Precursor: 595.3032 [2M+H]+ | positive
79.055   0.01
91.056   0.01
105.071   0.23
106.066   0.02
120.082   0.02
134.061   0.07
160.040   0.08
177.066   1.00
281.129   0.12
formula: C17H19N3O2
smiles: CC(NC(=O)NCc1cccc(C(N)=O)c1)c1ccccc1
instrument: Bruker timsTOF Pro 2
collision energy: 60 eV
ccs: 228.2
